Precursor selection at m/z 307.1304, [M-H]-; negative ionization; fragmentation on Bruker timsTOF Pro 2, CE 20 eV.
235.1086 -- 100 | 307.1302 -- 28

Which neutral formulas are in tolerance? C21H18F2 (+0.1 ppm), C16H24N2S2 (-1.3 ppm), C15H20N2O5 (+1.5 ppm), C12H24N2O5S (-9.5 ppm); 32 CHNOPSFCl formulas within 10 ppm. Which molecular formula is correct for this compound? C15H20N2O5. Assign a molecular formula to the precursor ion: C15H19N2O5-. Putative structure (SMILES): COc1ccnc(C(=O)N(CCC(=O)O)C2CCOCC2)c1.
